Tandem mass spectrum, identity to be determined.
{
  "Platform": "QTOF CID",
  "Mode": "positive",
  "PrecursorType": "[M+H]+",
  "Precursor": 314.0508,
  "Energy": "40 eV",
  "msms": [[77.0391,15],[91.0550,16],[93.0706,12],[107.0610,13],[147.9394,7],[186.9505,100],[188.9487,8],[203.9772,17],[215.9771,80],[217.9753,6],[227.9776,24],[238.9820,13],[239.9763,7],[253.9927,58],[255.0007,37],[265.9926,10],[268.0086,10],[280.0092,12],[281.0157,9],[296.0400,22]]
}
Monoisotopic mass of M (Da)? 313.0426
Formula, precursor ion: C12H17BrN3O2+
Main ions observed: 296.0400 C12H15BrN3O+, 253.9927 C9H9BrN3O+, 227.9776 C7H7BrN3O+, 215.9771 C6H7BrN3O+, 203.9772 C5H7BrN3O+, 186.9505 C5H4BrN2O+, 91.0550 C7H7+, 77.0391 C6H5+
Which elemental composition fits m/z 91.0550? C7H7+
Observed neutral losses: H2O (water) to 296.0400
Neutral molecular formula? C12H16BrN3O2
From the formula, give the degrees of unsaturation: 6
Groups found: alcohol; methoxy; aniline nitrogen; pyrrolidine; pyrimidine; aryl bromide
Top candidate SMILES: COc1nc(N2CCC(O)(C3CC3)C2)ncc1Br
Name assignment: 1-(5-bromo-4-methoxypyrimidin-2-yl)-3-cyclopropylpyrrolidin-3-ol
